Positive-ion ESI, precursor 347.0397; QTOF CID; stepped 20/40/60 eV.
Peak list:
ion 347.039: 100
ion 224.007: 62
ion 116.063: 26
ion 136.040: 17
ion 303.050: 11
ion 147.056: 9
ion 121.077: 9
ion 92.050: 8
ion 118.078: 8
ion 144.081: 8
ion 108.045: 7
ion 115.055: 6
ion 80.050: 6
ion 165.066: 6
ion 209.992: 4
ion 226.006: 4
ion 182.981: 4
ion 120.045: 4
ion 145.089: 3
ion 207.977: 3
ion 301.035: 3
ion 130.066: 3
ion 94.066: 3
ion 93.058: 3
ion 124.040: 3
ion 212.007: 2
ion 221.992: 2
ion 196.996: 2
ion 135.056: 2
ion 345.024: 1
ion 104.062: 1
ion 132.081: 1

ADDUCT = [M+H]+
NEUTRAL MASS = 346.0317
FORMULA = C16H15BrN2O2
RDBE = 10
SMILES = O=C(O)c1cccnc1CN1CCc2c(Br)cccc2C1
NAME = 2-[(5-bromo-1,2,3,4-tetrahydroisoquinolin-2-yl)methyl]pyridine-3-carboxylic acid
